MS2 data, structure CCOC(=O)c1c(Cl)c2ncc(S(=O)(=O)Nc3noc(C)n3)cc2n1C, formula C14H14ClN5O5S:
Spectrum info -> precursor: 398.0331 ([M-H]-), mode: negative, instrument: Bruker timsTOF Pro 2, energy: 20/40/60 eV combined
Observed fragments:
(163.0061 3); (164.0144 52); (208.0041 2); (222.0195 5); (237.0432 100); (253.0385 4); (268.9901 4); (301.0055 92); (341.0106 17); (398.0331 57)
CCS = 193.1
